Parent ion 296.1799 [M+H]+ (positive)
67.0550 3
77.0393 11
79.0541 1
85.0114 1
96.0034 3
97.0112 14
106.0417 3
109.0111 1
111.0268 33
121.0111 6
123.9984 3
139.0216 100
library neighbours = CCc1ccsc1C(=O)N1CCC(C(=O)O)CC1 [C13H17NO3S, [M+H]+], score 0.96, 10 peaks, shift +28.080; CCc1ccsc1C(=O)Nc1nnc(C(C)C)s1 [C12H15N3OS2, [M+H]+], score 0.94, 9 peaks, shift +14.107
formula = C15H25N3OS
precursor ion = C15H26N3OS+
fragments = 139.0216 C7H7OS+; 121.0111 C7H5S+; 111.0268 C6H7S+; 97.0112 C5H5S+
groups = amide, tertiary amine, piperazine, thiophene
smiles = CCc1ccsc1C(=O)NCCCN1CCN(C)CC1
instrument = Bruker timsTOF Pro 2
collision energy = 60 eV
ccs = 170.1
